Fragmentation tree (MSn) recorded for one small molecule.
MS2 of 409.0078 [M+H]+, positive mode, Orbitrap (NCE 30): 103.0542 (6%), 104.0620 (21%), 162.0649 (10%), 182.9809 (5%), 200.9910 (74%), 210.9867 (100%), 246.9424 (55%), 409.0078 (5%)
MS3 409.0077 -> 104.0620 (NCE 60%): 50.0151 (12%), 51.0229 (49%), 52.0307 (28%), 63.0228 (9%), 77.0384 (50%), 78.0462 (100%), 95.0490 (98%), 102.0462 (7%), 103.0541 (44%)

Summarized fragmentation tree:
C14H14BrN6O2S+ -(C6H6BrN6O2S)-> C8H8+
Q: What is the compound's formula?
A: C14H13BrN6O2S
Q: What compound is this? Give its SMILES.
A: CCc1cc(S(=O)(=O)Nc2ncnn2-c2ncccn2)ccc1Br
